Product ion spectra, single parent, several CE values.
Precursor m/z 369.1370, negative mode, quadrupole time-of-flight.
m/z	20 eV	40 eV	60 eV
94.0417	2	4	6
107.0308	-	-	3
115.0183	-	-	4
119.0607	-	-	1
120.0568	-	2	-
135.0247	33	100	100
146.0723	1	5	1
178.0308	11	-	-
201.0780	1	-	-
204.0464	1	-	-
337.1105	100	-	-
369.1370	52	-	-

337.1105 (C18H14FN4O2-) dominates at low energy and 135.0247 (C8H4FO-) at high energy.
1. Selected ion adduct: [M-H]-
2. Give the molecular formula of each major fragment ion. 337.1105 C18H14FN4O2-; 178.0308 C9H5FNO2-; 135.0247 C8H4FO-
3. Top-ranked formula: C19H19FN4O3
4. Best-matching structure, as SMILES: COC1CC(CNC(=O)c2coc3cc(F)ccc23)N(c2ccncn2)C1
5. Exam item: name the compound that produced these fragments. 6-fluoro-N-{[(2S,4S)-4-methoxy-1-(pyrimidin-4-yl)pyrrolidin-2-yl]methyl}-1-benzofuran-3-carboxamide
